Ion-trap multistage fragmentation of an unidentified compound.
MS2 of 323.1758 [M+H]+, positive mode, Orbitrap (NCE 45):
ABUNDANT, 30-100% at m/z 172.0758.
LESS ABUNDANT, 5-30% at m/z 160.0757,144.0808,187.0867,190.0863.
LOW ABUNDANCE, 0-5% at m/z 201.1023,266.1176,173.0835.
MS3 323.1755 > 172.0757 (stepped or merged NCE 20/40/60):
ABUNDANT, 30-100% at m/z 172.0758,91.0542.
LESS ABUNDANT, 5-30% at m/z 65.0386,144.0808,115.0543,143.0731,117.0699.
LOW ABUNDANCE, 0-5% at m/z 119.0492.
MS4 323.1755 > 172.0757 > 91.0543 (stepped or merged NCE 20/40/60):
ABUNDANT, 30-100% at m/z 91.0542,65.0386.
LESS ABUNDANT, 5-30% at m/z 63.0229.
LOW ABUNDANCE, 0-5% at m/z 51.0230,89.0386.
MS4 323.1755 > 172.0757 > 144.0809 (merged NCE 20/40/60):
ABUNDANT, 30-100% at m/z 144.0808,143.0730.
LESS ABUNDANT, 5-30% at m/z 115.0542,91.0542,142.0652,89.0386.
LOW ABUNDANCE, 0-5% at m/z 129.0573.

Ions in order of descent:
C20H23N2O2+ -(C9H13NO)-> C11H10NO+ -(C4H3NO)-> C7H7+
C20H23N2O2+ -(C9H13NO)-> C11H10NO+ -(CO)-> C10H10N+
Formula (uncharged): C20H22N2O2
Identify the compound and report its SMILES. Cc1ccc2[nH]c(CNCCCOc3ccccc3)cc(=O)c2c1
